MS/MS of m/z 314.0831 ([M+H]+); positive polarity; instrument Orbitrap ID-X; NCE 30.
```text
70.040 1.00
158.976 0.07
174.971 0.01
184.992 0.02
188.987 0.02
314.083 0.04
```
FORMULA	C14H17Cl2N3O
FRAGMENTS	158.976 C7H5Cl2+, 70.040 C2H4N3+
CLASS	Halobenzenes
SMILES	CCCCC(O)(Cn1cncn1)c1ccc(Cl)cc1Cl
NAME	Hexaconazole
